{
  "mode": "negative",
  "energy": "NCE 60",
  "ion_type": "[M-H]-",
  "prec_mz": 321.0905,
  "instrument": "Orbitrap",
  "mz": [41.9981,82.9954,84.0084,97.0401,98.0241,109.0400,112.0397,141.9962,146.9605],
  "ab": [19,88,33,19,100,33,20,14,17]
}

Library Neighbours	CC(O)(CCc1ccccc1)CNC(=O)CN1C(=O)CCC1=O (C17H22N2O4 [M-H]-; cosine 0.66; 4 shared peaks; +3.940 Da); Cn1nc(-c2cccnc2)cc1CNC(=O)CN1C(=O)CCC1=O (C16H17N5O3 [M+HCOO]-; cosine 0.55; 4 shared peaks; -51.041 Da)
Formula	C15H18N2O4S
Smiles	C1CC(=O)N(CC(=O)NC2(c3cccs3)CCOCC2)C1=O
